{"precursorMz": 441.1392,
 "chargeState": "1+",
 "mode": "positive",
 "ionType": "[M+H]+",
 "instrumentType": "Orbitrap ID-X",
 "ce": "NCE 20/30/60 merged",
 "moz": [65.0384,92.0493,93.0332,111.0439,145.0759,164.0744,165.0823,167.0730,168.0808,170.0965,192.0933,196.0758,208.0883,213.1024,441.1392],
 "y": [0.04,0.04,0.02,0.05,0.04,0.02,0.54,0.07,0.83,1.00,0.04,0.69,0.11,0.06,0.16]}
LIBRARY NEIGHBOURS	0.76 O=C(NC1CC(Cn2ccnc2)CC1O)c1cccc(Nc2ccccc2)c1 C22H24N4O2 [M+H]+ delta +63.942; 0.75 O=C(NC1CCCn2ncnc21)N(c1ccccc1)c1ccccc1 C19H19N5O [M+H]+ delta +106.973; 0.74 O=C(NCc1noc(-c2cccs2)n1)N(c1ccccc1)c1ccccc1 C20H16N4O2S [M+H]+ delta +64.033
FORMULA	C22H21FN4O3S
FRAGMENTS	196.0758 C13H10NO+, 170.0965 C12H12N+, 168.0808 C12H10N+
SMILES	Fc1ccc2c(c1)N(CCNC(=O)N(c1ccccc1)c1ccccc1)S(=O)(=O)N2C
